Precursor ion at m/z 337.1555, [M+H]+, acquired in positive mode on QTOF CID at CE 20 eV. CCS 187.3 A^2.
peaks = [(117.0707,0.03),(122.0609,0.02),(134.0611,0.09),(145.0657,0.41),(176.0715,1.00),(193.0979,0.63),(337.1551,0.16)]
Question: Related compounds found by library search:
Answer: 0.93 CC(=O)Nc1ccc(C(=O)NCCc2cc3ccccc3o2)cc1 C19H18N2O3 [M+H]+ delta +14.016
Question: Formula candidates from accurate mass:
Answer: C20H20N2O3 (+2.5 ppm), C12H21F5N2O3 (+2.9 ppm), C10H21ClF4N6 (+8.9 ppm); 53 CHNOPSFCl formulas within 10 ppm
Question: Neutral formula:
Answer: C20H20N2O3
Question: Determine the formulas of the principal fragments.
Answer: 193.0979 C10H13N2O2+, 176.0715 C10H10NO2+, 145.0657 C10H9O+
Question: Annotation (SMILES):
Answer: CC(=O)NCc1ccc(C(=O)NCCc2cc3ccccc3o2)cc1
